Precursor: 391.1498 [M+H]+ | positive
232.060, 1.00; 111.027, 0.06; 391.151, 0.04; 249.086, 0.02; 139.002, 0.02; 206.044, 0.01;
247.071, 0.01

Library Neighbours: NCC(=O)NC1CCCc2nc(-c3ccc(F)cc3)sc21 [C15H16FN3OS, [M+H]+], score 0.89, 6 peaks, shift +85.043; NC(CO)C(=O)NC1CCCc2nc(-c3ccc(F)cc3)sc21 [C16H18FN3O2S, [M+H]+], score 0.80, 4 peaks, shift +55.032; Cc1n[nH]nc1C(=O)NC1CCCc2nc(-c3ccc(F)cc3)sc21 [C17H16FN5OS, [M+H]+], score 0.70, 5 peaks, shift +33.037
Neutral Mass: 390.1413
Formula: C20H23FN2O3S
Fragments: 232.060 C13H11FNS+
Smiles: CC(C)(CC(=O)O)CC(=O)NC1CCCc2nc(-c3ccc(F)cc3)sc21
Instrument: Bruker timsTOF Pro 2
Collision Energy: 40 eV
Ccs: 195.1
